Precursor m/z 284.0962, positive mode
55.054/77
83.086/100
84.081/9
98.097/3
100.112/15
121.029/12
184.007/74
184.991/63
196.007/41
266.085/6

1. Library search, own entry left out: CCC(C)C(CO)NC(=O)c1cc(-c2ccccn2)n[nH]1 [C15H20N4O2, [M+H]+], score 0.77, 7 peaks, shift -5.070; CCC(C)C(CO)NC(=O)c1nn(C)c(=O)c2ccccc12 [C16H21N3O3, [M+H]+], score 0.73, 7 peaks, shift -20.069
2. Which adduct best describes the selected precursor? [M+H]+
3. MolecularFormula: C13H17NO4S
4. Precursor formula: C13H18NO4S+
5. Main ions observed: 196.007 C8H6NO3S+; 184.991 C7H5O4S+; 184.007 C7H6NO3S+; 83.086 C6H11+; 55.054 C4H7+
6. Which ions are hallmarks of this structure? 84.081 = tetrahydropyridinium (piperidine type)
7. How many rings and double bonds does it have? 6
8. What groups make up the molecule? carboxylic acid; sulfonamide; benzene ring; piperidine
9. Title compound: 2-[(2-methylpiperidin-1-yl)sulfonyl]benzoic acid
10. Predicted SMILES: CC1CCCCN1S(=O)(=O)c1ccccc1C(=O)O
11. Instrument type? Orbitrap ID-X
12. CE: NCE 30%
